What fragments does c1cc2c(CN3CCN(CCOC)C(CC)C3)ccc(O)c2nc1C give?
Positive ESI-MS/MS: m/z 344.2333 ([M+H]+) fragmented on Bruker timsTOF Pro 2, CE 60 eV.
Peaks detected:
172.0766 / 100, 144.0815 / 19, 143.0741 / 5, 128.0507 / 5, 103.0544 / 4, 77.0387 / 4, 171.0684 / 2.
Collision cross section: 188.8
